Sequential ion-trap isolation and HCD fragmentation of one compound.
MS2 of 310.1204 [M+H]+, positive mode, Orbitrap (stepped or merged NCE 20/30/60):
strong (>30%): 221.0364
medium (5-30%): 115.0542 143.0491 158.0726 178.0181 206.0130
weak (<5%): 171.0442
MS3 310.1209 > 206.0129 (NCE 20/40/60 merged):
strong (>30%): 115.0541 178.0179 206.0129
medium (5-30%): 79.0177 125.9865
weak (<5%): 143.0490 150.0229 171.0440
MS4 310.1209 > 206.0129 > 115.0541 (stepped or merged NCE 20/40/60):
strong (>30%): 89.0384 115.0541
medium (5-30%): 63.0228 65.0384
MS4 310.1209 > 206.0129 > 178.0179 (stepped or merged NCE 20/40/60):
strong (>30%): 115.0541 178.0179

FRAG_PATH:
C16H21ClNO3+ -(C5H14NO)-> C11H7ClO2+ -(CO)-> C10H7ClO+
Q: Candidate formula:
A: C16H20ClNO3
Q: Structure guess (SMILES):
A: CCC(CO)NCc1ccc(-c2ccc(OC)c(Cl)c2)o1
